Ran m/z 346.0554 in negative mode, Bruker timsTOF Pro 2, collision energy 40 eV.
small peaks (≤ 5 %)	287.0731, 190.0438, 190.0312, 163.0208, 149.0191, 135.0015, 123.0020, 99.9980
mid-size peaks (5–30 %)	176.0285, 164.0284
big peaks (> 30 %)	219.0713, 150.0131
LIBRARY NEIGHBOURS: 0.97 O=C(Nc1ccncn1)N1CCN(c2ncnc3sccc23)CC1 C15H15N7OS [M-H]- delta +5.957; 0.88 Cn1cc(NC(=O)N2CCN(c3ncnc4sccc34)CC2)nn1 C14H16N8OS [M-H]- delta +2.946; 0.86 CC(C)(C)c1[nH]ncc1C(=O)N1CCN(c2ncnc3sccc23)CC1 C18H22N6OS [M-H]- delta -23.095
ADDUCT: [M-H]-
CANDIDATE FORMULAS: C13H13N7OS2 (+1.1 ppm), C16H12F2N3O2P (-2.4 ppm), C13H13F3N3O3P (-5.7 ppm), C13H7F6N5 (+6.1 ppm), C11H13N3O10 (+7.4 ppm); 100 CHNOPSFCl formulas within 10 ppm
FORMULA: C13H13N7OS2
FRAGMENTS: 219.0713 C10H11N4S-; 176.0285 C8H6N3S-; 164.0284 C7H6N3S-; 150.0131 C6H4N3S-; 99.9980 C2H2N3S-
GROUPS: urea; piperazine; thiophene; pyrimidine
SMILES: O=C(Nc1cnsn1)N1CCN(c2ncnc3sccc23)CC1
